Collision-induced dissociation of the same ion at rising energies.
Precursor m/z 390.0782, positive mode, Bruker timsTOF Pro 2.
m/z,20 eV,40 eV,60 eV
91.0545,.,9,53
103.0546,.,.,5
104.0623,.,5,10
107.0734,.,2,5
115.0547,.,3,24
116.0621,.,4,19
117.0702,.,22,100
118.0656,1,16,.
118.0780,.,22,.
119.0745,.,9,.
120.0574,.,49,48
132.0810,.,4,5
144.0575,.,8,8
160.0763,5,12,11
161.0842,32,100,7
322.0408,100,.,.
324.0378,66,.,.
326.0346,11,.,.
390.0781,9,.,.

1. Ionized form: [M+H]+
2. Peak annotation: 322.0408 C16H14Cl2NO2+, 160.0763 C10H10NO+, 118.0656 C8H8N+, 104.0623 C8H8+, 91.0545 C7H7+
3. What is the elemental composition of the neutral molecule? C19H17Cl2N3O2
4. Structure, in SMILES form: C(=O)(COc1ccc(Cl)cc1Cl)NCc1ccc(Cn2cccn2)cc1
